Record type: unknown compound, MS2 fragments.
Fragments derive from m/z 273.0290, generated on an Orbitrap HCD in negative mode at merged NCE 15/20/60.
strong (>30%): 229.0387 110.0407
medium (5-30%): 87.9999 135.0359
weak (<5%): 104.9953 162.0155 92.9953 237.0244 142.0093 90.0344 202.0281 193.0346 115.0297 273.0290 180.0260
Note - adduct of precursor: [M-H]-
What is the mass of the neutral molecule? 274.0365
Fragment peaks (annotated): 229.0387 C10H5F4N2-
What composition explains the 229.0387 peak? C10H5F4N2-
Elemental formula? C11H6F4N2O2
SMILES: O=C(O)c1cnn(-c2ccc(F)cc2)c1C(F)(F)F
